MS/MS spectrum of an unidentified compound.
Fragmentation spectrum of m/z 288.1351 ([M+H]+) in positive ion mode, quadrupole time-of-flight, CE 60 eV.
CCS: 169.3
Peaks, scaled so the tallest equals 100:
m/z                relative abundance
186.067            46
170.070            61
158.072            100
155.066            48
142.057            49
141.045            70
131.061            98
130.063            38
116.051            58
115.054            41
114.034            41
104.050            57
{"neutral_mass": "287.1270", "precursor_ion": "C15H18N3O3+", "fragments": "186.067 C10H8N3O+, 170.070 C10H8N3+, 158.072 C9H8N3+, 141.045 C9H5N2+, 131.061 C8H7N2+", "formula": "C15H17N3O3", "rdbe": "9", "groups": "aniline nitrogen, benzene ring, pyrazole", "smiles": "Nc1[nH]nc(C2CCCOC2)c1-c1ccc2c(c1)OCO2"}
